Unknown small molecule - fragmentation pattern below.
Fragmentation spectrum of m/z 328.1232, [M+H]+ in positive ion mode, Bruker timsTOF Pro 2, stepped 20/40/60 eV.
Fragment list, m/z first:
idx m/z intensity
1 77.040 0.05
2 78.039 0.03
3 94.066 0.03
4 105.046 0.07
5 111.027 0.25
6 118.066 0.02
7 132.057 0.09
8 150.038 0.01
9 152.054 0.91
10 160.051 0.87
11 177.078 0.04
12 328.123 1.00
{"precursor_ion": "C16H18N5OS+", "fragments": "177.078 C8H9N4O+, 160.051 C8H6N3O+, 152.054 C8H10NS+, 132.057 C7H6N3+, 111.027 C6H7S+", "formula": "C16H17N5OS", "groups": "amide; pyrazole; thiazole; pyrimidine", "smiles": "n1c(C)ccn2ncc(C(=O)NC3CCCc4nc(C)sc43)c12", "name": "5-methyl-N-(2-methyl-4,5,6,7-tetrahydro-1,3-benzothiazol-7-yl)pyrazolo[1,5-a]pyrimidine-3-carboxamide"}
